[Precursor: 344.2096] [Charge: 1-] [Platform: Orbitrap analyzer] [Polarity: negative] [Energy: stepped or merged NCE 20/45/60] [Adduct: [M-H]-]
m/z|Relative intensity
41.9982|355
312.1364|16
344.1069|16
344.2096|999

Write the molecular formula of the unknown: C18H27N5O2
Which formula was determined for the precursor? C18H26N5O2-
Do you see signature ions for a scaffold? 41.9982 = cyanate
Identify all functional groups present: imide, urea, piperidine, pyrimidine
Proposed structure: CC(C)c1nc(N2CCCC3(C2)NC(=O)NC3=O)cc(C(C)(C)C)n1
